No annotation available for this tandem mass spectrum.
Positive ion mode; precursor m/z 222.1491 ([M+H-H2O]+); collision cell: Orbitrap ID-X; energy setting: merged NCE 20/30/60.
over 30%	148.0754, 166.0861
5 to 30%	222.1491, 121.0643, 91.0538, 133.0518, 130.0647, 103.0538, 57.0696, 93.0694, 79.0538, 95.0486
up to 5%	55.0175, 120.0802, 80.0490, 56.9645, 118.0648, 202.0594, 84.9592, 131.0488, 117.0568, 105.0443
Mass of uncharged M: 239.1521. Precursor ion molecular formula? C13H20NO2+. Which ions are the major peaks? 166.0861 C9H12NO2+, 148.0754 C9H10NO+, 133.0518 C8H7NO+, 130.0647 C9H8N+, 121.0643 C8H9O+, 103.0538 C8H7+, 91.0538 C7H7+, 57.0696 C4H9+. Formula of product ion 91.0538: C7H7+. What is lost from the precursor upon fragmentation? C4H8 (butene) to 166.0861. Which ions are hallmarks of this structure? 91.0538 = benzyl/tropylium, 57.0696 = butyl cation. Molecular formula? C13H21NO3. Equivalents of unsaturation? 4. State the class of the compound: Benzyl alcohols. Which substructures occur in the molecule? phenol, alcohol, secondary amine, benzene ring. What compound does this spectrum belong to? Salbutamol. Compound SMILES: CC(C)(C)NCC(O)c1ccc(O)c(CO)c1.
